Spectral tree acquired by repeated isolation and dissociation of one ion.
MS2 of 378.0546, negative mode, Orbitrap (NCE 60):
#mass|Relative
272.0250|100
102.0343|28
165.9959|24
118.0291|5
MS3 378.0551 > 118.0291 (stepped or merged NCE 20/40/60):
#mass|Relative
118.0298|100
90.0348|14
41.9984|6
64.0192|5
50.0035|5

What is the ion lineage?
C19H12N3O4S- -(C12H8N2O3S)-> C7H4NO-
ADDUCT	[M-H]-
FORMULA	C19H13N3O4S
SMILES	c1cc(NC2=NS(=O)(=O)c3ccccc32)ccc1OC(=O)c1cccnc1
